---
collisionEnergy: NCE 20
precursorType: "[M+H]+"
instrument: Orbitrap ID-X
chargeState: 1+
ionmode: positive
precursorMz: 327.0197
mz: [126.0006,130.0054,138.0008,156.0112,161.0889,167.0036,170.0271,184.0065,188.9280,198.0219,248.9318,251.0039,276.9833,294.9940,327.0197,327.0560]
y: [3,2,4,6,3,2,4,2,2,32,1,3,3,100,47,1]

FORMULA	C13H11ClN2O4S
SMILES	COC(=O)c1sccc1NC(=O)COc1cncc(Cl)c1
